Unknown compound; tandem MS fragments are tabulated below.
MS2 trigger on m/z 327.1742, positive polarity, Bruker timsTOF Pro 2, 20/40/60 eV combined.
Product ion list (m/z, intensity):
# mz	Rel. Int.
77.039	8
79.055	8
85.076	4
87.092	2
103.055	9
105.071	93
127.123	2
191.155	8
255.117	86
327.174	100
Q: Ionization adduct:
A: [M+H]+
Q: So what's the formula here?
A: C16H26N2O3S
Q: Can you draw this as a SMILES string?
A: CC(C)(CO)N1CCN(S(=O)(=O)CCc2ccccc2)CC1
Q: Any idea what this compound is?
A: 2-methyl-2-[4-(2-phenylethanesulfonyl)piperazin-1-yl]propan-1-ol
